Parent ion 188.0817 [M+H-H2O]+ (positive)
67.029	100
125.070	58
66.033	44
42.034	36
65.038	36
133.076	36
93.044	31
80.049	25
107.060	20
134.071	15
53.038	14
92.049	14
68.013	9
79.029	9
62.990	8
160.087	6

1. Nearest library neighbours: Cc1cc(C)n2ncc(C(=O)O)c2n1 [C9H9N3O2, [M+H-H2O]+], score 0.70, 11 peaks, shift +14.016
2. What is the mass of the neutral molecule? 205.0851
3. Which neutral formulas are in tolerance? C10H11N3O2 (-0.7 ppm), C5H12ClN7 (+3.5 ppm)
4. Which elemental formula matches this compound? C10H11N3O2
5. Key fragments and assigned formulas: 160.087 C9H10N3+; 134.071 C7H8N3+
6. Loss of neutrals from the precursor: CO (carbon monoxide) to 160.087
7. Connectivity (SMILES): Cc1cc(C)n2nc(C)c(C(=O)O)c2n1
8. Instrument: Orbitrap ID-X
9. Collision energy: NCE 60%
